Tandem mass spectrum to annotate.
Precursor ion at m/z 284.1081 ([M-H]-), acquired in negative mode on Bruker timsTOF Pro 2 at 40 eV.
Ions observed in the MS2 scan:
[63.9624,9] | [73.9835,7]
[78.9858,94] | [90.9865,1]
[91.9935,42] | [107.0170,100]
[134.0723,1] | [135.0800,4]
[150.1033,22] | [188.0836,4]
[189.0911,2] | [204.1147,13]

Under [M-H]-, neutral M equals 284.1081 + 1.0073 = 285.1154 Da.
How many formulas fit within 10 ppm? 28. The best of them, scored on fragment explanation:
C9H20FN3O4S -1.7 ppm, 91%
C12H19N3O3S +2.3 ppm, 100%
C10H24NO4PS -3.5 ppm, 99%
C8H18F2N5O2P -4.4 ppm, 94%
C12H19N3O3S is favoured by the fragmentation data (+2.3 ppm; RDBE 5).
How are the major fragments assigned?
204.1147 C11H14N3O-, loss of CH4O2S
188.0836 C10H10N3O-, loss of C2H8O2S
150.1033 C8H12N3-, loss of C4H6O3S
107.0170 C3H7O2S-, loss of C9H11N3O
78.9858 CH3O2S-, loss of C11H15N3O
63.9624 O2S-, loss of C12H18N3O
Structural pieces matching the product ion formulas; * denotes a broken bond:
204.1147 *C(C)C(=O)Nc1cnc(C(C)(C)C)nc1
150.1033 *Nc1cnc(C(C)(C)C)nc1
107.0170 *C(C)S(C)(=O)=O
78.9858 *S(C)(=O)=O
Annotation: CC(C)(C)c1ncc(NC(=O)C(C)S(C)(=O)=O)cn1, C12H19N3O3S
